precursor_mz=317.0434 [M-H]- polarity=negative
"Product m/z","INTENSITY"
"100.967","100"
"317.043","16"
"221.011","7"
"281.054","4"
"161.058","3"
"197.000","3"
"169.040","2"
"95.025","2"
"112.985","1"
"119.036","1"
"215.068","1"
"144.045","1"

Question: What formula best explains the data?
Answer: C10H9F3N6OS
Question: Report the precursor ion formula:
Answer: C10H8F3N6OS-
Question: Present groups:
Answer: amide; thioether; pyrimidine; trifluoromethyl
Question: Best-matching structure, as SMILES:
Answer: CC(SC(F)(F)F)C(=O)Nc1ncnn1-c1ncccn1
Question: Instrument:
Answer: Orbitrap ID-X
Question: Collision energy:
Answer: NCE 20/30/60 merged
